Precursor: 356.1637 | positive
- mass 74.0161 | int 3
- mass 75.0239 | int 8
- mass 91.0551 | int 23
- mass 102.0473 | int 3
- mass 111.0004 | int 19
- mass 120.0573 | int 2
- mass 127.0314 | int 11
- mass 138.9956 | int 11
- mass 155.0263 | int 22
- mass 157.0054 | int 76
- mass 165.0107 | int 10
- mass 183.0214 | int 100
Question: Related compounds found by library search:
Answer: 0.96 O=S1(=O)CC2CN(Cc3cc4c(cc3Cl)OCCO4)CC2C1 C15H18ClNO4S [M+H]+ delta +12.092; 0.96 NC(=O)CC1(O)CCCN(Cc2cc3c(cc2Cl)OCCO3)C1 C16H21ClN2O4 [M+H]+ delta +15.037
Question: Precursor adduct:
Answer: [M+H]+
Question: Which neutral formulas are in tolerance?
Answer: C14H19F2N7O2 (-1.1 ppm), C18H26ClNO4 (+3.9 ppm), C20H17N7 (+5.3 ppm), C13H27Cl2N5O2 (+6.3 ppm); 58 CHNOPSFCl formulas within 10 ppm
Question: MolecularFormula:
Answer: C18H26ClNO4
Question: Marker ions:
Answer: 91.0551 = benzyl/tropylium
Question: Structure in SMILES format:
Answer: OCCC1(CCO)CCN(Cc2cc3c(cc2Cl)OCCO3)CC1
Question: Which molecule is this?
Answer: 2-{1-[(7-chloro-2,3-dihydro-1,4-benzodioxin-6-yl)methyl]-4-(2-hydroxyethyl)piperidin-4-yl}ethan-1-ol
Question: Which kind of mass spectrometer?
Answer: Bruker timsTOF Pro 2
Question: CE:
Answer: 60 eV
Question: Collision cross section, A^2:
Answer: 185.0
